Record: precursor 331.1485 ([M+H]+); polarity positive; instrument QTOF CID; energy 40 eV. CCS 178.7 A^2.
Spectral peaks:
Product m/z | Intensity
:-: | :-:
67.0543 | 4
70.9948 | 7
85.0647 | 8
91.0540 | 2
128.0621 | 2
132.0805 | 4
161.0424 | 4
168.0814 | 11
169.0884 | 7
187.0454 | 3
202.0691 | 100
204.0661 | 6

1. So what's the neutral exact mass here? 330.1402
2. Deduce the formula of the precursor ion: C18H23N2O2S+
3. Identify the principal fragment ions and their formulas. 202.0691 C12H12NS+, 85.0647 C5H9O+, 67.0543 C5H7+
4. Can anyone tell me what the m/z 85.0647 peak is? C5H9O+
5. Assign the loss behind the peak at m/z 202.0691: C6H11NO2
6. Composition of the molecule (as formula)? C18H22N2O2S
7. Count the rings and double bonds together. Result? 9
8. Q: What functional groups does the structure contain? amide; benzene ring; thiazole
9. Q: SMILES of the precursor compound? O=C(NCc1csc(CCc2ccccc2)n1)C1CCOCC1
